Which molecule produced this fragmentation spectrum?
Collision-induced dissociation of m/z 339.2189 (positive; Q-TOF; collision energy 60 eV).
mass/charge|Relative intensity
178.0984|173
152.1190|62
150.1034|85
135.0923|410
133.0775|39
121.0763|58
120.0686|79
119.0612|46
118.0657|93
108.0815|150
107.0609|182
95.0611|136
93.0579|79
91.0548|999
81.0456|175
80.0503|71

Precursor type [M+H]+; M(neutral) = 339.2189 - 1.0073 = 338.2116 Da.
Elemental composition C20H26N4O (+2.8 ppm, RDBE 10), picked from 24 formulas within 10 ppm.
Product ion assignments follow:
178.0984 C9H12N3O+, loss of C11H15N
150.1034 C8H12N3+, loss of C12H15NO
135.0923 C8H11N2+, loss of C12H16N2O
118.0657 C8H8N+, loss of C12H19N3O
108.0815 C7H10N+, loss of C13H17N3O
107.0609 C6H7N2+, loss of C14H20N2O
95.0611 C5H7N2+, loss of C15H20N2O
91.0548 C7H7+, loss of C13H20N4O; benzyl/tropylium
81.0456 C4H5N2+, loss of C16H22N2O
Give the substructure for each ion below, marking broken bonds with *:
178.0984 *C(=O)N1CCC(c2c[nH]cn2)CC1
150.1034 *N1CCC(c2c[nH]cn2)CC1
135.0923 *CCC(CC*)c1c[nH]cn1
108.0815 *NC(*)c1ccccc1
Output: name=N-[cyclobutyl(phenyl)methyl]-4-(1H-imidazol-4-yl)piperidine-1-carboxamide; formula=C20H26N4O; smiles=O=C(NC(c1ccccc1)C1CCC1)N1CCC(c2c[nH]cn2)CC1
